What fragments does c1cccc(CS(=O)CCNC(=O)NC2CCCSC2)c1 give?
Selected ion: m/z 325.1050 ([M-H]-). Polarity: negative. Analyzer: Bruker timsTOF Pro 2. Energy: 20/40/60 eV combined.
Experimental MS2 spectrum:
90.001(7)
116.053(39)
117.049(2)
121.013(9)
132.079(3)
139.022(10)
142.031(4)
158.062(3)
159.059(100)
164.053(15)
164.082(3)
165.035(2)
171.061(9)
183.056(2)
185.076(13)
Collision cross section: 180.4
